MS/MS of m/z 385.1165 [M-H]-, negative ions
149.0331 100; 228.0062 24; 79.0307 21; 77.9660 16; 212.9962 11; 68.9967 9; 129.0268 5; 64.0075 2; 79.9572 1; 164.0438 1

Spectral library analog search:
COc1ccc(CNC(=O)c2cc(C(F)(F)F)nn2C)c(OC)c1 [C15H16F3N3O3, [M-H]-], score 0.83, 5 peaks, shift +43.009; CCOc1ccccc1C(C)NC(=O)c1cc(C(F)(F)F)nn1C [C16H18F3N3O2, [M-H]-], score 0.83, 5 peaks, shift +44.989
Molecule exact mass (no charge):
386.1236
Top-ranked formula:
C13H21F3N4O4S
Assign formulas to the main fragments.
228.0062 C5H5F3N3O2S-, 212.9962 C5H4F3N2O2S-, 149.0331 C5H4F3N2-, 79.0307 C4H3N2-, 77.9660 NO2S-
Resolved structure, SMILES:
CC1COCC(CO)(CNS(=O)(=O)c2cc(C(F)(F)F)nn2C)N1C
Instrument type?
Bruker timsTOF Pro 2
Collision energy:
60 eV
Collision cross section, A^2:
181.0
